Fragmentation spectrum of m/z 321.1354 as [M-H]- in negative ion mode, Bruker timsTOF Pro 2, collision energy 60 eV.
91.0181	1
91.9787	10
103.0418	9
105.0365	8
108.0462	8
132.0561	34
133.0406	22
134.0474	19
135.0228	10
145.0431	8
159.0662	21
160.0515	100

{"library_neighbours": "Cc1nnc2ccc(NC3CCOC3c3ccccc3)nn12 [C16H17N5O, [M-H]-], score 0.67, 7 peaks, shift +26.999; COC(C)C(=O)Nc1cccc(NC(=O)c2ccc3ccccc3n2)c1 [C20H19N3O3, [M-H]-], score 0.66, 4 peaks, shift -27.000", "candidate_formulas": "C18H26OS2 (+0.5 ppm), C18H18N4O2 (-0.9 ppm), C16H23N2O3P (-6.1 ppm), C10H23ClN8S (-8.7 ppm); 37 CHNOPSFCl formulas within 10 ppm", "formula": "C18H18N4O2", "smiles": "Cc1ccccc1CNC(=O)COc1cccc(-n2cncn2)c1"}
